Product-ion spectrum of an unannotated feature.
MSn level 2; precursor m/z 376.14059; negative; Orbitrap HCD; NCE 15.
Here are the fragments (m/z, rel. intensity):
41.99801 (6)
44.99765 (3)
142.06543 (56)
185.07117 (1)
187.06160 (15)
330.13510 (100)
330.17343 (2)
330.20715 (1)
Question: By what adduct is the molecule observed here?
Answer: [M+HCOO]-
Question: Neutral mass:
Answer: 331.1433
Question: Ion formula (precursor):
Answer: C20H18N5O3-
Question: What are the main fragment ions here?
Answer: 330.13510 C19H16N5O-; 187.06160 C9H7N4O-; 142.06543 C10H8N-; 41.99801 CNO-
Question: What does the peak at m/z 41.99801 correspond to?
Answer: CNO-
Question: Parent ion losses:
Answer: CH2O2 (formic acid from the adduct) to 330.13510
Question: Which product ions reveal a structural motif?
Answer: 41.99801 = cyanate
Question: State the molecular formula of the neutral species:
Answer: C19H17N5O
Question: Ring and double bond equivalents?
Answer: 14
Question: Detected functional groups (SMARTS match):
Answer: urea; benzene ring; pyridine
Question: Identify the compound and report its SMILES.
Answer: O=C(NCCc1nnc2ccccn12)Nc1cccc2ccccc12
